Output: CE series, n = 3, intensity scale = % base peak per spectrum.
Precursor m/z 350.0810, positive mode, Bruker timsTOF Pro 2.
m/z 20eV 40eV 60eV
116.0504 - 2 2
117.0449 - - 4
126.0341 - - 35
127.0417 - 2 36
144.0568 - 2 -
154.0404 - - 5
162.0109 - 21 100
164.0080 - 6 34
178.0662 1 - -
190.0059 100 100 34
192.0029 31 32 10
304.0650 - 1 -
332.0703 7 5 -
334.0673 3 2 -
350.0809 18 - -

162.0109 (C9H5ClN+) becomes the base peak at high energy, while 190.0059 (C10H5ClNO+) holds that role at low energy.
1. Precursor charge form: [M+H]+
2. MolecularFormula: C18H12ClN5O
3. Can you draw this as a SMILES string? O=C(Nc1cccc(-c2nnc[nH]2)c1)c1ccc(Cl)c2cccnc12
